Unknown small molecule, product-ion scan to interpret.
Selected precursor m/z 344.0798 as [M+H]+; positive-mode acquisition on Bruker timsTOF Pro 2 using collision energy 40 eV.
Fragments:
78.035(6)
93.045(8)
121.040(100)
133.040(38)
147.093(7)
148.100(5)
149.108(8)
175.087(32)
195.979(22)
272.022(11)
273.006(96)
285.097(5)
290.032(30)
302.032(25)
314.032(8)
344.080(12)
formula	C13H12F3N5OS
smiles	O=C(Nc1nnc(C(F)(F)F)s1)c1ccc(NCC2CC2)nc1
